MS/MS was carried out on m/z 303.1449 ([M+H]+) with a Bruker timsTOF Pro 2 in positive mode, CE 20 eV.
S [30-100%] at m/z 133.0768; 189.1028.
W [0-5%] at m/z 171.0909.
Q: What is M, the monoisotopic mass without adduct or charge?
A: 302.1379
Q: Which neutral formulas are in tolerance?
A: C15H18N4O3 (-0.9 ppm), C7H20ClFN8O2 (-1.8 ppm), C12H19FN4O4 (-4.7 ppm); 33 CHNOPSFCl formulas within 10 ppm
Q: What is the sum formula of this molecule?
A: C15H18N4O3
Q: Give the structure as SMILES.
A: COCc1noc(CN2CC(C)C(=O)Nc3ccccc32)n1
